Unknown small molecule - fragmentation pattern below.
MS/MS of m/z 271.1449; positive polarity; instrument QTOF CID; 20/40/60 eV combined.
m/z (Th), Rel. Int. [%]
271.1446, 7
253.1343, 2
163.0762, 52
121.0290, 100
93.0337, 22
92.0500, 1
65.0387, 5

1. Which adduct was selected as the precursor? [M+H]+
2. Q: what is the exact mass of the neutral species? 270.1368
3. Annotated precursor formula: C16H19N2O2+
4. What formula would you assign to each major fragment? 163.0762 C10H11O2+, 121.0290 C7H5O2+, 93.0337 C6H5O+
5. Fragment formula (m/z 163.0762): C10H11O2+
6. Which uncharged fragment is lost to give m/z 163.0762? C6H8N2
7. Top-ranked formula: C16H18N2O2
8. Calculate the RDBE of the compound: 9
9. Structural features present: amide; benzene ring; pyridine
10. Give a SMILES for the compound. CC(C)Oc1ccc(C(=O)NCc2ccccn2)cc1
